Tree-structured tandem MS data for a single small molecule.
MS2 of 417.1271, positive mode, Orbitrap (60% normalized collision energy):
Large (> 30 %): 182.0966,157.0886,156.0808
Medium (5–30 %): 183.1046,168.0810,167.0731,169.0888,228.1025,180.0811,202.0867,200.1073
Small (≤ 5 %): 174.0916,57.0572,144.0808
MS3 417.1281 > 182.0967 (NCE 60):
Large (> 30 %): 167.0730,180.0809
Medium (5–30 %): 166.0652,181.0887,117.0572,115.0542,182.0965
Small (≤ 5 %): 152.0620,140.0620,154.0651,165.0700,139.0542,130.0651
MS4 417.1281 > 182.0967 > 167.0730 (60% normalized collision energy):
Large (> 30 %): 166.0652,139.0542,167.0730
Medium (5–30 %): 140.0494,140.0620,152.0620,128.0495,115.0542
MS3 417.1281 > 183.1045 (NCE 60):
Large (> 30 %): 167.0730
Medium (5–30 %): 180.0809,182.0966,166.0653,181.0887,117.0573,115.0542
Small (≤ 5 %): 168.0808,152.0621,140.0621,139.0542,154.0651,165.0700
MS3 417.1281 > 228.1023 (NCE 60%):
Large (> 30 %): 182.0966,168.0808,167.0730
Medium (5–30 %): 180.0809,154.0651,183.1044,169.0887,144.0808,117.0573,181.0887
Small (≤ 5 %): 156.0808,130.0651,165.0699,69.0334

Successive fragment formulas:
C21H22FN2O4S+ -(C8H10FNO4S)-> C13H12N+ -(CH3)-> C12H9N+
C21H22FN2O4S+ -(C7H8FNO2S)-> C14H14NO2+
Q: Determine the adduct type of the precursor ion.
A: [M+H]+
Q: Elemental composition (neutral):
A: C21H21FN2O4S
Q: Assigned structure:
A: CN(C1CCc2c(CC(=O)O)c3ccccc3n2C1)S(=O)(=O)c1ccc(F)cc1
